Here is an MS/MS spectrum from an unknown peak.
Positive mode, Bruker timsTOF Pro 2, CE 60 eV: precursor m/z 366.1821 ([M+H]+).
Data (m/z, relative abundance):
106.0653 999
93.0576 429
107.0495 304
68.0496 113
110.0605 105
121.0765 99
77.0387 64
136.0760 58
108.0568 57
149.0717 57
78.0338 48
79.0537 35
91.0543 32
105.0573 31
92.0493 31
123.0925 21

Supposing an [M+H]+ ion, M works out to 366.1821 - 1.0073 = 365.1748 Da.
We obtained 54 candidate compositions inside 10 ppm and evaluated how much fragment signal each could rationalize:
C14H23N9OS +0.5 ppm, 100%
C18H24FN3O4 -0.7 ppm, 100%
C21H23N3O3 +2.4 ppm, 100%
C11H21F2N9O3 +3.5 ppm, 100%
Rather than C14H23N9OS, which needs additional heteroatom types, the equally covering C21H23N3O3 is selected (+2.4 ppm, RDBE 12).
How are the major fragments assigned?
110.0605 C6H8NO+, loss of C15H16N2O2
107.0495 C7H7O+, loss of C14H17N3O2; hydroxybenzyl
106.0653 C7H8N+, loss of C14H16N2O3
93.0576 C6H7N+, loss of C15H17N2O3
68.0496 C4H6N+, loss of C17H18N2O3
Candidate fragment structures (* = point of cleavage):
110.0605 *Cc1c(C)noc1C
106.0653 *CCc1cccnc1
93.0576 *Cc1cccnc1
Identified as Cc1noc(C)c1COc1ccc(CC(=O)NCCc2cccnc2)cc1 (molecular formula C21H23N3O3).
